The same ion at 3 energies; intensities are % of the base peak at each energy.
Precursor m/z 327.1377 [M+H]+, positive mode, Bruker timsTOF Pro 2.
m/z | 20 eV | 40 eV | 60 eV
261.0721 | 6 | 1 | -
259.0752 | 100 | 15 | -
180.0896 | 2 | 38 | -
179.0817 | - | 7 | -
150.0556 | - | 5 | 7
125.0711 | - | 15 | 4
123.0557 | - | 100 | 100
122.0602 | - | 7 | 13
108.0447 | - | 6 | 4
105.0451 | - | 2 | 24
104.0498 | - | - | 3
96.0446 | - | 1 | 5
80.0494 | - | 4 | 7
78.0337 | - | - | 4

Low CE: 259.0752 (C10H15N2O4S+) most intense. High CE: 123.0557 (C6H7N2O+) most intense.
{"fragments": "259.0752 C10H15N2O4S+, 180.0896 C9H12N2O2+, 125.0711 C6H9N2O+, 123.0557 C6H7N2O+, 122.0602 C7H8NO+, 105.0451 C6H5N2+", "formula": "C15H22N2O4S", "smiles": "CC(C(=O)NCc1ccnc(OC2CCCC2)c1)S(C)(=O)=O"}
